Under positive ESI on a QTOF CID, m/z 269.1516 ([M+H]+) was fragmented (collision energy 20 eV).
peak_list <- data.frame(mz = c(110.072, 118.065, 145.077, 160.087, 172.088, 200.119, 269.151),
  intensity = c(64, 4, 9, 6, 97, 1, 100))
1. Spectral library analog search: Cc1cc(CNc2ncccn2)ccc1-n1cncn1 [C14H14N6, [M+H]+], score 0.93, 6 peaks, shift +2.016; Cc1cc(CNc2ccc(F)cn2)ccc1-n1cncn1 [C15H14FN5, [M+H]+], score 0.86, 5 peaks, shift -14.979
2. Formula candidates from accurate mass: C11H25FN2S2 (0.0 ppm), C14H16N6 (+2.5 ppm), C13H20N2O4 (+7.5 ppm); 17 CHNOPSFCl formulas within 10 ppm
3. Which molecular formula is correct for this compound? C14H16N6
4. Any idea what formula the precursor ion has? C14H17N6+
5. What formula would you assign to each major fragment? 172.088 C10H10N3+; 160.087 C9H10N3+; 110.072 C5H8N3+
6. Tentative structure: Cc1cc(CNc2ccn(C)n2)ccc1-n1cncn1
